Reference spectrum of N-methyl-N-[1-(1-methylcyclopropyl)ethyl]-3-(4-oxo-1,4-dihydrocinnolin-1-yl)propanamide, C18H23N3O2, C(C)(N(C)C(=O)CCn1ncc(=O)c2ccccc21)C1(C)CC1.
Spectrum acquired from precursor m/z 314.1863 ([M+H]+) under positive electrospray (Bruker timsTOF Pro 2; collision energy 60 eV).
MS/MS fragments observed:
intense, >30%: 86.0603 [C4H8NO+]
moderate, 5-30%: 69.0701 [C5H9+]; 83.0854 [C6H11+]; 92.0501 [C6H6N+]; 98.0974 [C6H12N+]; 114.1278 [C7H16N+]; 118.0656 [C8H8N+]; 132.0451; 147.0560 [C8H7N2O+]
faint, <5%: 65.0391 [C5H5+]; 77.0392 [C6H5+]; 91.0552; 112.1129 [C7H14N+]; 117.0568; 132.0810 [C9H10N+]; 146.0611
Ion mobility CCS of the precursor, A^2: 176.6
